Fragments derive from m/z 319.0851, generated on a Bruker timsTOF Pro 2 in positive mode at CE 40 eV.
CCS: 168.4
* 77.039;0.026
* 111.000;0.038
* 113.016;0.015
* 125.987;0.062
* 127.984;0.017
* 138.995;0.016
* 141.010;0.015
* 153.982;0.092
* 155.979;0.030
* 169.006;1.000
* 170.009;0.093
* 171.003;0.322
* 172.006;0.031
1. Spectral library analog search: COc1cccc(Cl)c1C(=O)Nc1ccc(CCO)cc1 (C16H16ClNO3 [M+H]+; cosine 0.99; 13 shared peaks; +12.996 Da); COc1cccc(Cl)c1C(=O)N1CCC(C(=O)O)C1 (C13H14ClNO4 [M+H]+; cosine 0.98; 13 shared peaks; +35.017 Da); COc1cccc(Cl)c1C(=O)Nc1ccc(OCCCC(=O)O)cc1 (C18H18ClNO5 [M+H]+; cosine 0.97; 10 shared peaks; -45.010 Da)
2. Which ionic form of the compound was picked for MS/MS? [M+H]+
3. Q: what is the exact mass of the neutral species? 318.0771
4. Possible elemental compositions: C16H15ClN2O3 (+2.2 ppm), C10H15F4N2O3P (+6.9 ppm), C9H12ClFN8O2 (+7.1 ppm); 77 CHNOPSFCl formulas within 10 ppm
5. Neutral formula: C16H15ClN2O3
6. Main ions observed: 169.006 C8H6ClO2+; 153.982 C7H3ClO2+; 125.987 C6H3ClO+; 111.000 C6H4Cl+
7. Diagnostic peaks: 77.039 = phenyl
8. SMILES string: COc1cccc(Cl)c1C(=O)N1CC(C)Oc2ncccc21
